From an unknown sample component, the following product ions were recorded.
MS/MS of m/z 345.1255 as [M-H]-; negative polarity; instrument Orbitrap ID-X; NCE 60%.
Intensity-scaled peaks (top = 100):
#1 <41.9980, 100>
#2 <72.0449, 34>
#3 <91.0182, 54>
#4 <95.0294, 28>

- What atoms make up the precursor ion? C18H18FN2O4-
- m/z 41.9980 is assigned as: CNO-
- Going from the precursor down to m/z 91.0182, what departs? C12H15FN2O3
- What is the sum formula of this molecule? C18H19FN2O4
- Equivalents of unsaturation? 10
- Substructure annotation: alcohol, urea, benzene ring, aryl fluoride
- Top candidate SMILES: CC(O)(CNC(=O)NCc1ccc(F)cc1)c1ccc2c(c1)OCO2
